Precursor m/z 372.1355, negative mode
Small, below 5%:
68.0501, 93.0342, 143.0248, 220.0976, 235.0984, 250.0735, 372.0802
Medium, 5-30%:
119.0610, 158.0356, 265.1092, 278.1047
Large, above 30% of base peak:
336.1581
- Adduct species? [M+Cl]-
- Which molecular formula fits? C17H19N7O
- Assigned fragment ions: 336.1581 C17H18N7O-, 119.0610 C7H7N2-
- Which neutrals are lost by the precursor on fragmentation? ClH (hydrogen chloride) to 336.1581
- Structural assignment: CCn1nnnc1-c1cccc(NC(=O)c2cnc3n2CCCC3)c1
- MS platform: Orbitrap ID-X
- Energy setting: stepped or merged NCE 15/20/60
